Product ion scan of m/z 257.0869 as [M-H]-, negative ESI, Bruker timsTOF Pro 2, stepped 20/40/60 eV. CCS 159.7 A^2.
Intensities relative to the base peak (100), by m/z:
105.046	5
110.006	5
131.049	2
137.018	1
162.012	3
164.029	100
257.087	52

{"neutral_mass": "258.0939", "formula": "C13H14N4S", "rdbe": "9", "name": "6-methyl-N-[2-(1H-pyrrol-2-yl)ethyl]thieno[2,3-d]pyrimidin-4-amine", "smiles": "[nH]1cccc1CCNc1ncnc2sc(C)cc12"}
